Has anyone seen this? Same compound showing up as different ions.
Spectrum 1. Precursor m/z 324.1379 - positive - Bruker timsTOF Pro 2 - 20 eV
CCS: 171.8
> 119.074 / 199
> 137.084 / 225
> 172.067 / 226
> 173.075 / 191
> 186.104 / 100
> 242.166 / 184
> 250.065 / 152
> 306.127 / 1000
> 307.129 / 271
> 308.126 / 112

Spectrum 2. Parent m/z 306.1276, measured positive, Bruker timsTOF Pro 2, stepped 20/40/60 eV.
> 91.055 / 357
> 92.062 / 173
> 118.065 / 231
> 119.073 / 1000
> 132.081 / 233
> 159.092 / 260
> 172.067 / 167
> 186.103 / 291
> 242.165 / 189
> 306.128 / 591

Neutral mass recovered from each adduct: 323.1306 from 324.1379 as [M+H]+, 323.1309 from 306.1276 as [M+H-H2O]+.
- Molecular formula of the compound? C15H21N3O3S
- Main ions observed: from the [M+H-H2O]+ precursor, 119.073 C8H9N+, 118.065 C8H8N+, 92.062 C7H8+, 91.055 C7H7+
- Structure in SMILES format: CCC(C)n1cnc(S(=O)(=O)Nc2cc(CO)ccc2C)c1
